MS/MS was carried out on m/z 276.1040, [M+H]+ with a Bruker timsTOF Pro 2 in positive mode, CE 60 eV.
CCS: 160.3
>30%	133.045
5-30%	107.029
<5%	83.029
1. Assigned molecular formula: C15H14FNO3
2. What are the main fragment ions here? 133.045 C9H6F+
3. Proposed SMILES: O=C(c1ccc(-c2ccccc2F)o1)N1CCOCC1
